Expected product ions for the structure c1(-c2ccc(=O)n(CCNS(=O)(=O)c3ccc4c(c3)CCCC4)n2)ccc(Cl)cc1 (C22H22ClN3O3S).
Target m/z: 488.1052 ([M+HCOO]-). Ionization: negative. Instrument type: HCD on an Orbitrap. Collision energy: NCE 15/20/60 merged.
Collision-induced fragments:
205.017 100 C10H6ClN2O-
191.014 63
442.100 60 C22H21ClN3O3S-
219.032 12 C11H8ClN2O-
192.022 4
176.027 4
